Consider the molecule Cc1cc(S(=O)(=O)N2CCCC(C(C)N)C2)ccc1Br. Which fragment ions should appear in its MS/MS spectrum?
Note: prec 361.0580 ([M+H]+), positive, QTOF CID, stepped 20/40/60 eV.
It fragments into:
168.9654 ... 100 = C7H6Br+
344.0320 ... 81 = C14H19BrNO2S+
361.0585 ... 78 = C14H22BrN2O2S+
232.9270 ... 41 = C7H6BrO2S+
275.9698 ... 33 = C9H11BrNO2S+
90.0477 ... 17 = C7H6+
196.9717 ... 13
89.0399 ... 11 = C7H5+
110.0970 ... 5 = C7H12N+
96.0826 ... 5 = C6H10N+
261.9525 ... 3 = C8H9BrNO2S+
